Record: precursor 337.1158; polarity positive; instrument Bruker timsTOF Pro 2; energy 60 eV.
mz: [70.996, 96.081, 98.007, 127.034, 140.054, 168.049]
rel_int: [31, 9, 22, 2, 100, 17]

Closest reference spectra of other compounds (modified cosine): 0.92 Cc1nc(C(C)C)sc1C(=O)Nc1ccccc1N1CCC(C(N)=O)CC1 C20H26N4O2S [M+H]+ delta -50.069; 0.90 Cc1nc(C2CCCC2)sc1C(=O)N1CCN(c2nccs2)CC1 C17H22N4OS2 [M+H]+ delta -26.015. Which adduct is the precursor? [M+H]+. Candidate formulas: C15H20N4OS2 (+2.0 ppm), C14H22ClFN2O2S (+3.2 ppm), C11H20N4O6S (-5.5 ppm), C9H20ClF3N6S (-7.6 ppm), C15H17FN4O2S (+8.6 ppm); 80 CHNOPSFCl formulas within 10 ppm. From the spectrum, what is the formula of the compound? C15H20N4OS2. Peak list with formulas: 168.049 C8H10NOS+; 140.054 C7H10NS+; 98.007 C4H4NS+. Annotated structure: Cc1nc(C(C)C)sc1C(=O)N1CCN(c2nccs2)CC1.
